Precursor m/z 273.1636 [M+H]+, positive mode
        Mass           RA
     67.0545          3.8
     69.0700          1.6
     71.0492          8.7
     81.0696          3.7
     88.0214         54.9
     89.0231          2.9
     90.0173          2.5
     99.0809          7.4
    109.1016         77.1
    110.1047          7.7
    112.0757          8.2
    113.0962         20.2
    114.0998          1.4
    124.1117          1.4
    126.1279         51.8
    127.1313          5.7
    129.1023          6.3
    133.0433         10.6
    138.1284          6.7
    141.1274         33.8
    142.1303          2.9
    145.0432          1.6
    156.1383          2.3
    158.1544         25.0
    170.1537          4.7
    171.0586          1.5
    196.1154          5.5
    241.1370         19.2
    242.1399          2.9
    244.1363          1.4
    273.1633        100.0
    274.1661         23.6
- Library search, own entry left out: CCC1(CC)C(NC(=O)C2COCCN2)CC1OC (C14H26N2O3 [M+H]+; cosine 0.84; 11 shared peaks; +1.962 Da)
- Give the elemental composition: C13H24N2O2S
- Fragment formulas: 241.1370 C12H21N2OS+; 158.1544 C9H20NO+; 141.1274 C9H17O+; 133.0433 C4H9N2OS+; 126.1279 C8H16N+; 113.0962 C7H13O+; 109.1016 C8H13+; 88.0214 C3H6NS+
- Report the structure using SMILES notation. CCC1(CC)C(NC(=O)C2CSCN2)CC1OC
- Instrument: Bruker timsTOF Pro 2
- Which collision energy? 20 eV
- CCS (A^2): 162.8
